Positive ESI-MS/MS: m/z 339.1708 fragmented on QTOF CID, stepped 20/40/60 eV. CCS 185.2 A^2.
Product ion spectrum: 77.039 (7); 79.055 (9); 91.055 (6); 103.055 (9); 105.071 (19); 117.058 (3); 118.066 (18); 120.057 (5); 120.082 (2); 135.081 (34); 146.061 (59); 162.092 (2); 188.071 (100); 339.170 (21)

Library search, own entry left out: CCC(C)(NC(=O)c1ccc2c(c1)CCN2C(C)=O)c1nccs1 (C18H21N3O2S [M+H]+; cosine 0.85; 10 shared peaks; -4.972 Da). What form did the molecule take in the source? [M+H]+. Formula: C20H22N2O3. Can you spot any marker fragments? 91.055 = benzyl/tropylium; 77.039 = phenyl. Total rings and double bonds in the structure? 11. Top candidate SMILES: C(Cc1ccc(OC)cc1)NC(=O)c1ccc2c(c1)CCN2C(C)=O. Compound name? 1-acetyl-N-[2-(4-methoxyphenyl)ethyl]-2,3-dihydro-1H-indole-5-carboxamide.
